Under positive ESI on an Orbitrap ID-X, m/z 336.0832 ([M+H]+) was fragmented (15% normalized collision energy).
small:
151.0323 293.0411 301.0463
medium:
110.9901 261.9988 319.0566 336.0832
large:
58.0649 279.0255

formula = C15H17N3O2S2
smiles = CCN1CCc2c(sc(NC(=O)c3cccs3)c2C(N)=O)C1
